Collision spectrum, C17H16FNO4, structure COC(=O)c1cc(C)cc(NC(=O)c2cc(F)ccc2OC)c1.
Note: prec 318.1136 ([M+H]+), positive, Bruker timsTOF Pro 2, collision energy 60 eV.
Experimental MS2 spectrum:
74.016 6 C6H2+
75.024 15
77.039 12
81.014 5 C5H2F+
82.022 16 C5H3F+
95.029 86 C6H4F+
97.045 13 C6H6F+
110.016 100 C6H3FO+
123.036 4
138.012 25 C7H3FO2+
153.035 59 C8H6FO2+
